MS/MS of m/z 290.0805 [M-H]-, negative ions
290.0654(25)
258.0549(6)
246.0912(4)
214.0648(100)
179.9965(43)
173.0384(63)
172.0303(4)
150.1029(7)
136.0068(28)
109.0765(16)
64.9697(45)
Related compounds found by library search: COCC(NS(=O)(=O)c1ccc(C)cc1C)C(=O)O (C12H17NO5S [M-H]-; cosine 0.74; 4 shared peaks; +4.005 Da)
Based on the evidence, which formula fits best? C10H17N3O5S
Major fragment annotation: 214.0648 C8H12N3O2S-, 173.0384 C6H9N2O2S-, 64.9697 HO2S-
Please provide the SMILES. COCC(NS(=O)(=O)c1cnc(C(C)C)[nH]1)C(=O)O
MS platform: Orbitrap ID-X
Energy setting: NCE 20
